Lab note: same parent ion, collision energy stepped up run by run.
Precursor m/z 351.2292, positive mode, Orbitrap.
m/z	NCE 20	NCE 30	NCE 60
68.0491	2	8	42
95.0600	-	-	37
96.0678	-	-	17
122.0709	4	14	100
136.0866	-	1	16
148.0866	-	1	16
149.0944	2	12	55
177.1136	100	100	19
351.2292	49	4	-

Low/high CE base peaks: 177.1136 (C9H13N4+) / 122.0709 (C6H8N3+).
{"adduct": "[M+H]+", "fragments": "177.1136 C9H13N4+; 149.0944 C8H11N3+; 148.0866 C8H10N3+; 136.0866 C7H10N3+; 122.0709 C6H8N3+; 68.0491 C4H6N+", "formula": "C20H26N6", "smiles": "CC(C)(C)c1nc2ccccc2n1C1CN(Cc2nnc3n2CCC3)C1"}
